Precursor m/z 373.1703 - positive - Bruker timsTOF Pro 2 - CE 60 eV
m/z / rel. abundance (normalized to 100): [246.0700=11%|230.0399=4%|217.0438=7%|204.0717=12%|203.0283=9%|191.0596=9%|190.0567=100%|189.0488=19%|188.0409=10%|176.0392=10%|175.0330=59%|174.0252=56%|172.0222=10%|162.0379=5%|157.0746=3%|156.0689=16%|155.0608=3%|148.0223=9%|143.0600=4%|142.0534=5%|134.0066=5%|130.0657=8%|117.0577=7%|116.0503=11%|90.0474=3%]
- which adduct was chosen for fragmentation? [M+H]+
- MolecularFormula: C19H24N4O2S
- Propose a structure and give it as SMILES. C=C(C)CCN(CC(=O)NC)C(=O)c1cccc(-n2ccnc2SC)c1
- Give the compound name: N-methyl-2-[N-(3-methylbut-3-en-1-yl)-1-{3-[2-(methylsulfanyl)-1H-imidazol-1-yl]phenyl}formamido]acetamide
